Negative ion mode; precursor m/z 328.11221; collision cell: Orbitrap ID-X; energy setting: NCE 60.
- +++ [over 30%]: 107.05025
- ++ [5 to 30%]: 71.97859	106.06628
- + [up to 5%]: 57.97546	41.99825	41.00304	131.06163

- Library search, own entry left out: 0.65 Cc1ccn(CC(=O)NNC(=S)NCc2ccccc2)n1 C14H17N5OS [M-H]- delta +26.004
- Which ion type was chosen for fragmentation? [M-H]-
- What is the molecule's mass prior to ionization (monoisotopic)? 329.1198
- Formula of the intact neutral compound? C17H19N3O2S
- For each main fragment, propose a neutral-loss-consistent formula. 107.05025 C7H7O-, 106.06628 C7H8N-, 71.97859 CN2S-
- Write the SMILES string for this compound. Cc1cccc(OCC(=O)NNC(=S)NCc2ccccc2)c1
- What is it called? 2-{[(3-methylphenyl)oxy]acetyl}-N-(phenylmethyl)hydrazinecarbothioamide
